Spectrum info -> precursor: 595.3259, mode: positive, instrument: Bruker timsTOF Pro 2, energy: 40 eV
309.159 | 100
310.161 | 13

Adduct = [2M+Na]+
Formula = C17H22N2O2
Precursor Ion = C34H44N4NaO4+
